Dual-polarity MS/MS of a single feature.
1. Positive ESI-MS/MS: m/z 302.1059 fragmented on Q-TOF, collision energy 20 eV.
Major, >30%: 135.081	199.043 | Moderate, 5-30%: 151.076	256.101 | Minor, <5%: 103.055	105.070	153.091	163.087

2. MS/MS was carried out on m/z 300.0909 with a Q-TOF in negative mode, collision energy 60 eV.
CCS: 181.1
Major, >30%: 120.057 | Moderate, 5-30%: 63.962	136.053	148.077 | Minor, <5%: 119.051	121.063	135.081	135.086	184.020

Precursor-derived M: 301.0986 from 302.1059 as [M+H]+; 301.0982 from 300.0909 as [M-H]-.
1. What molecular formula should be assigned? C13H19NO5S
2. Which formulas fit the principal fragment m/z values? from the [M+H]+ precursor, 256.101 C12H18NO3S+, 199.043 C9H11O3S+, 135.081 C9H11O+
3. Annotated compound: (2S)-2-(N-methyl-4-methoxy-2,5-dimethylbenzenesulfonamido)propanoic acid
4. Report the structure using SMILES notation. c1(S(=O)(=O)N(C)C(C)C(=O)O)cc(C)c(OC)cc1C
